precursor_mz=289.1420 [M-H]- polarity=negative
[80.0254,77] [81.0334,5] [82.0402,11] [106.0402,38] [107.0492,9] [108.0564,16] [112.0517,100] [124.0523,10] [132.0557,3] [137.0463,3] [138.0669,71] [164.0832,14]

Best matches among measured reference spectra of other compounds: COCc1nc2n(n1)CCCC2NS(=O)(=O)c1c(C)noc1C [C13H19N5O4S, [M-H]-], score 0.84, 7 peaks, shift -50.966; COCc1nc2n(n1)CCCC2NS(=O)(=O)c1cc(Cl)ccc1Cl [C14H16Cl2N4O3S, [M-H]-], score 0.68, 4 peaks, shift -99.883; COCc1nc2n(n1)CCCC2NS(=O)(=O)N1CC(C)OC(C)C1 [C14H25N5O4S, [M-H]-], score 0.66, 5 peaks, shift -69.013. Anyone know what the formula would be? C13H18N6O2. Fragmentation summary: 138.0669 C6H8N3O-, 112.0517 C4H6N3O-, 108.0564 C5H6N3-, 106.0402 C5H4N3-, 80.0254 C3H2N3-. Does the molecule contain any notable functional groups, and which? methoxy. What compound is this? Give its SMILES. COCc1nc2n(n1)CCCC2Nc1nc(C2CC2)no1. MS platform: Bruker timsTOF Pro 2. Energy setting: 60 eV. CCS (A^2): 175.9.
